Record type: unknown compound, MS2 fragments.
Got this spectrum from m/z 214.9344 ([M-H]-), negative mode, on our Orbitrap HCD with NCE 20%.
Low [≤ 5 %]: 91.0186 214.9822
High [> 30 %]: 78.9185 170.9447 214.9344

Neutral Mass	215.9422
Fragments	170.9447 C6H4BrO-, 91.0186 C6H3O-, 78.9185 Br-
Neutral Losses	CO2 (carbon dioxide) to 170.9447
Formula	C7H5BrO3
Smiles	O=C(O)c1ccc(Br)c(O)c1
Name	4-Bromo-3-hydroxybenzoic acid
